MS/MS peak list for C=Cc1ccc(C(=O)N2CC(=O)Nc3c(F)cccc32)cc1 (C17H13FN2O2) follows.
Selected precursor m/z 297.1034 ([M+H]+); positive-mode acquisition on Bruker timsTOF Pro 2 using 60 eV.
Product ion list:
x=131.049 y=19 <C9H7O+>
x=103.055 y=100 <C8H7+>
x=102.046 y=10 <C8H6+>
x=77.039 y=93 <C6H5+>
